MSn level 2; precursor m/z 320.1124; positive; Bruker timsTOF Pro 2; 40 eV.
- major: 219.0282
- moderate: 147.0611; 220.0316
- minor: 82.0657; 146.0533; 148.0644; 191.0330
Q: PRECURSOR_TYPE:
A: [M+H]+
Q: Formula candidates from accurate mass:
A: C17H18FNO2S (+2.8 ppm), C9H17N7O4S (-3.6 ppm), C9H23ClN3O5P (-4.0 ppm), C13H18FNO7 (-5.0 ppm), C12H19ClFN5S (+5.5 ppm); 54 CHNOPSFCl formulas within 10 ppm
Q: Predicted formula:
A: C17H18FNO2S
Q: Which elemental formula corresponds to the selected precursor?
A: C17H19FNO2S+
Q: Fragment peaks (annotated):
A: 219.0282 C12H8FOS+; 191.0330 C11H8FS+
Q: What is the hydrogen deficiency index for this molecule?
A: 9
Q: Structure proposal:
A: Cc1cc(C(=O)N2CCC(C)(O)C2)sc1-c1ccc(F)cc1
Q: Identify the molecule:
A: 1-[5-(4-fluorophenyl)-4-methylthiophene-2-carbonyl]-3-methylpyrrolidin-3-ol
